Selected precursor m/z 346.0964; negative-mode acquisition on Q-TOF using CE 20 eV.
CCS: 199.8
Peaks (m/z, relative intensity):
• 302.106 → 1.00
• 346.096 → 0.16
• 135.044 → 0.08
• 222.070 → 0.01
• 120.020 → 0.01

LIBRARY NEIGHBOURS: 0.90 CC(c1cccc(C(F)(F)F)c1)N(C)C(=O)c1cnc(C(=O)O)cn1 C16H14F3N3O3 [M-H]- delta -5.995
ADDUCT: [M-H]-
FORMULA: C17H18ClN3O3
SMILES: CC(C)C(c1ccccc1Cl)N(C)C(=O)c1cnc(C(=O)O)cn1
